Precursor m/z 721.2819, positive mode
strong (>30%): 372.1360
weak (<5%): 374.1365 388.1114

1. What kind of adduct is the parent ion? [2M+Na]+
2. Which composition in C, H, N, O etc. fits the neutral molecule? C17H23N3O3S
3. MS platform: Bruker timsTOF Pro 2
4. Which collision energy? stepped 20/40/60 eV
5. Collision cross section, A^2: 253.1
